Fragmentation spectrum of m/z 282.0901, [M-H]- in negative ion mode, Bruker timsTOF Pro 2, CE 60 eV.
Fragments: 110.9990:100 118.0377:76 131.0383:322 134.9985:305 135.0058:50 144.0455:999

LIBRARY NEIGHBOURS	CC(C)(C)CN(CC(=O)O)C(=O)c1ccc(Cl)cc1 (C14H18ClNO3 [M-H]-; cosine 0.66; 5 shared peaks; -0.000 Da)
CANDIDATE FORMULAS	C13H18NO4P (+0.1 ppm), C14H18ClNO3 (-0.5 ppm), C13H10FN7 (-2.8 ppm), C8H13N9OS (+3.5 ppm); 29 CHNOPSFCl formulas within 10 ppm
FORMULA	C14H18ClNO3
SMILES	CC(C)(C)CN(CC(=O)O)C(=O)c1cccc(Cl)c1
